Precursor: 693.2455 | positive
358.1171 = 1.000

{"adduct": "[2M+Na]+", "formula": "C19H17N3O3", "fragments": "358.1171 C19H17N3NaO3+", "instrument": "Bruker timsTOF Pro 2", "collision_energy": "20 eV", "ccs": "272.3"}
